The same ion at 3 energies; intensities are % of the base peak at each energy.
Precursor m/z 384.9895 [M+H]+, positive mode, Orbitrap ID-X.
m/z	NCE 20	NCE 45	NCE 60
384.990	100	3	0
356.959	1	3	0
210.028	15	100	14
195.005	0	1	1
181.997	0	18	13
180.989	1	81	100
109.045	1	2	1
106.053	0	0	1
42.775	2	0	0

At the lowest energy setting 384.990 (C15H14ClN2O2S3+) is the base peak; at the highest, 180.989 (C7H5N2S2+) is.
{"formula": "C15H13ClN2O2S3", "name": "2-CHLORO-N-[2-(ETHYLSULFANYL)-1,3-BENZOTHIAZOL-6-YL]BENZENE-1-SULFONAMIDE", "smiles": "CCSc1nc2ccc(NS(=O)(=O)c3ccccc3Cl)cc2s1"}
